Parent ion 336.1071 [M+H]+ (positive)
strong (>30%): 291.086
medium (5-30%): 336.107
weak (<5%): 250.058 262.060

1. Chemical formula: C15H12F3N5O
2. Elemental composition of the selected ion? C15H13F3N5O+
3. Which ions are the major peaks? 291.086 C14H10F3N4+
4. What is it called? 4-(3-cyano-6,7,8-trifluoroquinolin-4-yl)piperazine-2-carboxamide
5. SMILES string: N#Cc1cnc2c(F)c(F)c(F)cc2c1N1CCNC(C(N)=O)C1
6. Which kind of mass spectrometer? Bruker timsTOF Pro 2
7. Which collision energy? 20 eV
8. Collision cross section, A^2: 174.9
